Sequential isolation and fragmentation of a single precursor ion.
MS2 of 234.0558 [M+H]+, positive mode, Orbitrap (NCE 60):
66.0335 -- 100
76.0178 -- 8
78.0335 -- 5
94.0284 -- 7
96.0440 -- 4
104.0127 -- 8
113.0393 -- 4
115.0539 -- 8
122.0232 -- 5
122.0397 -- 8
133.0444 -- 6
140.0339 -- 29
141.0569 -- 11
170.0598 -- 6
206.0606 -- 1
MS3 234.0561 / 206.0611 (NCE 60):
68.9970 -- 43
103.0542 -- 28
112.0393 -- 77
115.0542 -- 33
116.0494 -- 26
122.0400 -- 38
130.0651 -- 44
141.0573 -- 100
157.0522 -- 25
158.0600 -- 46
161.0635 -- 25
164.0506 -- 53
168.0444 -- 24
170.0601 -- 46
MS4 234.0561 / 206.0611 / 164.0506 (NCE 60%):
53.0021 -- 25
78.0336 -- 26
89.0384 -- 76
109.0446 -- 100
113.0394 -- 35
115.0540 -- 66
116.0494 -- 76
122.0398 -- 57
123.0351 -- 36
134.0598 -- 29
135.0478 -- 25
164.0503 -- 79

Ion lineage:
C12H9FNO3+, minus CO gives C11H9FNO2+, minus C2H2O gives C9H7FNO+
formula: C12H8FNO3
smiles: O=C(O)c1ccnc(Oc2ccccc2F)c1
